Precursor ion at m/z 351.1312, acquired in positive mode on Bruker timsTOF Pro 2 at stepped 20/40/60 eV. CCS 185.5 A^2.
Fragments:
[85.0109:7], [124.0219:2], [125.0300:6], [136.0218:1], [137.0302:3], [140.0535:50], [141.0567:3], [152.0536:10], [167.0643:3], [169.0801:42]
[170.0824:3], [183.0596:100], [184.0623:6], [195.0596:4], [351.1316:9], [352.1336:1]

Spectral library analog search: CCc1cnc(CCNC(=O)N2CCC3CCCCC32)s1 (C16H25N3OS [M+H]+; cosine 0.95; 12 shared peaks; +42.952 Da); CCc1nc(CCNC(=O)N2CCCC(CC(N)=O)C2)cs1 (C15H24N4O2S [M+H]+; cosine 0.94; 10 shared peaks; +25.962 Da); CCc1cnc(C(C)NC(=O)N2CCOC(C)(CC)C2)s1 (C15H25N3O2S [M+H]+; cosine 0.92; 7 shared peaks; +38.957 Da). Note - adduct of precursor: [M+H]+. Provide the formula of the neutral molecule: C16H22N4OS2. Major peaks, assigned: 183.0596 C8H11N2OS+, 169.0801 C8H13N2S+, 152.0536 C8H10NS+, 140.0535 C7H10NS+, 125.0300 C6H7NS+. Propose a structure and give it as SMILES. CCc1nc(CCNC(=O)N2CCC(c3nccs3)CC2)cs1. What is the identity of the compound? N-[2-(2-ethyl-1,3-thiazol-4-yl)ethyl]-4-(1,3-thiazol-2-yl)piperidine-1-carboxamide.
